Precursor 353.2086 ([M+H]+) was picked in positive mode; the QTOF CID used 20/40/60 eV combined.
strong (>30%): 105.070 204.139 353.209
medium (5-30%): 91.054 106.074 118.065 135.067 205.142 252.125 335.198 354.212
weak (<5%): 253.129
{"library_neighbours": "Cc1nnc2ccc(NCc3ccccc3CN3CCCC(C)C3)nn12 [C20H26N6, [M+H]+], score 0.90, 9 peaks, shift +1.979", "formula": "C19H24N6O", "fragments": "252.125 C14H14N5+; 204.139 C13H18NO+; 135.067 C6H7N4+; 118.065 C8H8N+; 105.070 C8H9+", "smiles": "Cc1nnc2ccc(NCc3ccccc3CN3CCC(O)CC3)nn12"}
